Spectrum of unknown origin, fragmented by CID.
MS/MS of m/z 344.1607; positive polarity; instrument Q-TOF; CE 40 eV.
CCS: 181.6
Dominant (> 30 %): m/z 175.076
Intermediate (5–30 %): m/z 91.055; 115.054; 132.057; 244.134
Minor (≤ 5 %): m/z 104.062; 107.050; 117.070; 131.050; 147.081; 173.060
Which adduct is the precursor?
[M+H]+
Enter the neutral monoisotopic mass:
343.1532
Which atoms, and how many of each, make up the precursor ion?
C18H22N3O4+
Top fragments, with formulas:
244.134 C15H18NO2+; 175.076 C11H11O2+; 132.057 C7H6N3+; 115.054 C9H7+; 91.055 C7H7+
Annotate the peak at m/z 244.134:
C15H18NO2+
Identify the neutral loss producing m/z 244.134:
C3H4N2O2
Which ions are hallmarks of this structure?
91.055 = benzyl/tropylium
Which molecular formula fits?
C18H21N3O4
Compute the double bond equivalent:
10
What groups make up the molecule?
amide, methoxy, benzene ring, pyrazole
Assigned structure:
COc1ccc(C(=O)NC2COCC2Oc2cn[nH]c2)cc1C1CC1
